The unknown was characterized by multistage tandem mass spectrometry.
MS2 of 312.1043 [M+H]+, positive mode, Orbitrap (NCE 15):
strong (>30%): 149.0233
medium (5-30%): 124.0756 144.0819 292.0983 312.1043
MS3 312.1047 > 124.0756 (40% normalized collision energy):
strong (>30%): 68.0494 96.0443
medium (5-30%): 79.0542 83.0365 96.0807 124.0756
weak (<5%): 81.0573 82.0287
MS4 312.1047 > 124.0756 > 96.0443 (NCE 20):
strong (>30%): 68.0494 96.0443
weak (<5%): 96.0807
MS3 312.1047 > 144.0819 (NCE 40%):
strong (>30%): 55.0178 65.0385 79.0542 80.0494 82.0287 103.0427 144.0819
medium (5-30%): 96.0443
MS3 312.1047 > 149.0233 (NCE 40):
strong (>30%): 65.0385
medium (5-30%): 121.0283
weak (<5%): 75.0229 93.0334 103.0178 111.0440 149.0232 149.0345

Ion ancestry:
C15H16F2NO4+ -(C8H6F2O3)-> C7H10NO+ -(C2H4)-> C5H6NO+
C15H16F2NO4+ -(C8H5FO3)-> C7H11FNO+
C15H16F2NO4+ -(C7H11F2NO)-> C8H5O3+
- Predicted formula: C15H15F2NO4
- Compound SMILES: O1CCCC2C(F)(F)C12CNC(=O)c1cccc(C(=O)O)c1
